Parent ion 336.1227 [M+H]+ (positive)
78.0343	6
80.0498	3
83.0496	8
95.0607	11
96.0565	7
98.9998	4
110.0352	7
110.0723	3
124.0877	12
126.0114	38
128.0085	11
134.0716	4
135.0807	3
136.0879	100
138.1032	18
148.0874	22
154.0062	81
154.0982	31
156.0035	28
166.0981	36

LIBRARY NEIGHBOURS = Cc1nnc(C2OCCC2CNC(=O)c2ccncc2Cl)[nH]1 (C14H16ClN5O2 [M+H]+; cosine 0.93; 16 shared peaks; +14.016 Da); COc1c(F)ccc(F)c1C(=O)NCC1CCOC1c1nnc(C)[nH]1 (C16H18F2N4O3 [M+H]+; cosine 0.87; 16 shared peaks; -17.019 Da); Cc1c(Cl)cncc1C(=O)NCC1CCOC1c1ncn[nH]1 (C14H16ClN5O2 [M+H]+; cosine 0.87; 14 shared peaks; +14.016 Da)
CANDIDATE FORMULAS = C15H18ClN5O2 (+1.6 ppm), C13H23ClN3O3P (-3.4 ppm), C14H22ClNO6 (+5.5 ppm), C10H18FN7O3S (-6.5 ppm); 68 CHNOPSFCl formulas within 10 ppm
FORMULA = C15H18ClN5O2
FRAGMENTS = 166.0981 C8H12N3O+, 154.0982 C7H12N3O+, 154.0062 C7H5ClNO+, 148.0874 C8H10N3+, 126.0114 C6H5ClN+
SMILES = C1(CNC(=O)c2cncc(Cl)c2C)CCOC1c1nnc(C)[nH]1
INSTRUMENT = Bruker timsTOF Pro 2
COLLISION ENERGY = 40 eV
CCS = 179.7
